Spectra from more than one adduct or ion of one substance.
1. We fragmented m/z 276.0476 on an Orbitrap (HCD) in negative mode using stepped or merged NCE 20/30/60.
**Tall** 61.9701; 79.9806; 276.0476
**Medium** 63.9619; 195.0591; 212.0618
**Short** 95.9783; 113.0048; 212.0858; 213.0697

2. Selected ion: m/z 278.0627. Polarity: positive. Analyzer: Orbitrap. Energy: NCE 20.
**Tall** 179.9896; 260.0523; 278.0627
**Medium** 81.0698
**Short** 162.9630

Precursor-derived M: 277.0549 from 276.0476 as [M-H]-; 277.0554 from 278.0627 as [M+H]+.
Proposed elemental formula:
C9H15N3O3S2
Main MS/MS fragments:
from the [M-H]- precursor, 195.0591 C9H11N2OS-; 79.9806 H2NO2S-; 63.9619 O2S-; 61.9701 NOS-
Resolved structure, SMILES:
NS(=O)(=O)c1cnc(NC2CCCC(O)C2)s1
